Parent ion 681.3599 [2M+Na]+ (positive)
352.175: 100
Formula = C17H23N5O2
Fragments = 352.175 C17H23N5NaO2+
Instrument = Bruker timsTOF Pro 2
Collision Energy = 20 eV
Ccs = 260.4
